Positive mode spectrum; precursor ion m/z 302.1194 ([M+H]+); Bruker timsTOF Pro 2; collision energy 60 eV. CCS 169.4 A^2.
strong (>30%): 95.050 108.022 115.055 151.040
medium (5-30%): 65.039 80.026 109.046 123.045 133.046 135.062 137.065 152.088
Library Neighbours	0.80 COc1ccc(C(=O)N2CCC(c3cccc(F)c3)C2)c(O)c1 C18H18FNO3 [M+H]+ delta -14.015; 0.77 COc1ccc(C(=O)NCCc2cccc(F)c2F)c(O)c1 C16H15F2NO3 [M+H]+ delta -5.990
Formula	C17H16FNO3
Fragments	151.040 C8H7O3+; 135.062 C9H8F+; 133.046 C9H6F+
Diagnostic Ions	109.046 = fluorobenzyl
Smiles	COc1ccc(C(=O)NC2(c3cccc(F)c3)CC2)c(O)c1
